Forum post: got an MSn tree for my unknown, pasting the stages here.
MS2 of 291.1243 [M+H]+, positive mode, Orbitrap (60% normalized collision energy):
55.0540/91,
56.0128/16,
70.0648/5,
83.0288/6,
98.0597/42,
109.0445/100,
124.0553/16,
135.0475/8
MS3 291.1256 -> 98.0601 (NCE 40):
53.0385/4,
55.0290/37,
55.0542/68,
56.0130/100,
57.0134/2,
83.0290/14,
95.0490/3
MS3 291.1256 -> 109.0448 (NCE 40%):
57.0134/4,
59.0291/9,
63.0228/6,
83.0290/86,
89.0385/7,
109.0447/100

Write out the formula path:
C14H16FN4O2+ -(C9H8FN3O)-> C5H8NO+
C14H16FN4O2+ -(C7H10N4O2)-> C7H6F+
{"formula": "C14H15FN4O2", "smiles": "C(c1ccc(F)cc1)c1noc(NC(=O)N2CCCC2)n1"}
